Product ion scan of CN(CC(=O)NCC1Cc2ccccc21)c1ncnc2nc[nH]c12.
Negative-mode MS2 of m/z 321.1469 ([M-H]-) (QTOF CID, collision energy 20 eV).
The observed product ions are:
  132.082 (rel. 62) C9H10N-
  160.063 (rel. 141) C7H6N5-
  173.035 (rel. 136) C7H3N5O-
  188.058 (rel. 999) C8H6N5O-
  321.148 (rel. 795) C17H17N6O-
CCS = 173.1
